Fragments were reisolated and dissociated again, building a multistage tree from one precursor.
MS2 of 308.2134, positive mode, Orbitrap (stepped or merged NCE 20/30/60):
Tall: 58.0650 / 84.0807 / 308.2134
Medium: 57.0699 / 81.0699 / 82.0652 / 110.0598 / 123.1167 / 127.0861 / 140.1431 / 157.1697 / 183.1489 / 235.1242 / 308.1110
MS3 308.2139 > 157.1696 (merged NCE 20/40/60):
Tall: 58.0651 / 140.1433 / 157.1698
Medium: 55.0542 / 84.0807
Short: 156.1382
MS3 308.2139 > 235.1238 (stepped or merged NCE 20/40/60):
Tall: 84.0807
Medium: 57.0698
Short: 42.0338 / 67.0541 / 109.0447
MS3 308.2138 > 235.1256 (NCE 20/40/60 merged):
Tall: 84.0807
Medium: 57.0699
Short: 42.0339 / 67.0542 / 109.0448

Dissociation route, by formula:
C17H27FN3O+ -(C8H6FNO)-> C9H21N2+
C17H27FN3O+ -(C4H11N)-> C13H16FN2O+
C17H27FN3O+ -(C4H11N)-> C13H16FN2O+
adduct	[M+H]+
formula	C17H26FN3O
smiles	CC1(C)CC(NC(=O)NCc2cccc(F)c2)CC(C)(C)N1
